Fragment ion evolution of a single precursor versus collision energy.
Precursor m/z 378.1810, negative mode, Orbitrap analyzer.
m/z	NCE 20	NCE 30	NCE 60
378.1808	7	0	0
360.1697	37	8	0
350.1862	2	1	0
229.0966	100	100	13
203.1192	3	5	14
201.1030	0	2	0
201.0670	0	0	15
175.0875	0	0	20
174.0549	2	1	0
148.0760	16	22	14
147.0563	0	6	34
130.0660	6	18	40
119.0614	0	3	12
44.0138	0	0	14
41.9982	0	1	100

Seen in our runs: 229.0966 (C13H13N2O2-) tops the low-energy scan, 41.9982 (CNO-) tops the high-energy scan.
Which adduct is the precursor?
[M-H]-
Main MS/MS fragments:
360.1697 C22H22N3O2-; 229.0966 C13H13N2O2-; 203.1192 C12H15N2O-; 201.0670 C11H9N2O2-; 175.0875 C10H11N2O-; 148.0760 C9H10NO-; 147.0563 C8H7N2O-; 130.0660 C9H8N-
Assigned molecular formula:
C22H25N3O3
Structure, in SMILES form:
C(=O)(Nc1cccc(CNC(=O)NC2c3ccccc3CC2O)c1)C1CCC1
